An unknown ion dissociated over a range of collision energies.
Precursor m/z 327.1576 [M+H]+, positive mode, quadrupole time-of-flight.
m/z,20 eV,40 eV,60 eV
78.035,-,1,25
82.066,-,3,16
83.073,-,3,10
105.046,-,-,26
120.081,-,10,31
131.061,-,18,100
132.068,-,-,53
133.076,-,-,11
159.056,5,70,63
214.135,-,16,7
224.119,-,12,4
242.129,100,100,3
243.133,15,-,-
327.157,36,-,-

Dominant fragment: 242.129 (C14H16N3O+) at low energy, 131.061 (C8H7N2+) at high energy.
Q: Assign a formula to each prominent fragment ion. 242.129 C14H16N3O+, 224.119 C14H14N3+, 214.135 C13H16N3+, 159.056 C9H7N2O+, 133.076 C8H9N2+, 132.068 C8H8N2+, 131.061 C8H7N2+, 82.066 C5H8N+. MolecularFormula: C16H18N6O2. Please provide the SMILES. O=c1nc(C2CCCCN2Cc2cc(=O)n3ccccc3n2)[nH][nH]1. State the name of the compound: 5-[1-({4-oxo-4H-pyrido[1,2-a]pyrimidin-2-yl}methyl)piperidin-2-yl]-2,3-dihydro-1H-1,2,4-triazol-3-one.
